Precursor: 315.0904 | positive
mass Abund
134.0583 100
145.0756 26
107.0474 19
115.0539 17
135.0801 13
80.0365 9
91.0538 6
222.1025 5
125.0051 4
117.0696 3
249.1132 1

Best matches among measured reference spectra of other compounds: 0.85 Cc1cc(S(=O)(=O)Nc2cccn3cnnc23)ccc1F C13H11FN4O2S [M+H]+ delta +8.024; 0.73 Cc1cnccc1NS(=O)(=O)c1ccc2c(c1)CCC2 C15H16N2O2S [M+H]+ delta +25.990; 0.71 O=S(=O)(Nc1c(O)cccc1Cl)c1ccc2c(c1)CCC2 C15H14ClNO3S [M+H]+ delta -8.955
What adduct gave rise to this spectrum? [M+H]+
Composition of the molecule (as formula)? C15H14N4O2S
What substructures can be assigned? sulfonamide, benzene ring, pyridine
Which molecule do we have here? N-{[1,2,4]TRIAZOLO[4,3-A]PYRIDIN-8-YL}-2,3-DIHYDRO-1H-INDENE-5-SULFONAMIDE
Structure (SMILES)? O=S(=O)(Nc1cccn2cnnc12)c1ccc2c(c1)CCC2
Which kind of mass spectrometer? Orbitrap ID-X
Which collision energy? NCE 60
